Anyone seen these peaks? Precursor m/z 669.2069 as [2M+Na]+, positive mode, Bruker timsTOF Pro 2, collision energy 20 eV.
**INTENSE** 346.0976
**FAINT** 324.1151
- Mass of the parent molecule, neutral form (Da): 323.1081
- Elemental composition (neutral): C15H15F2N3O3
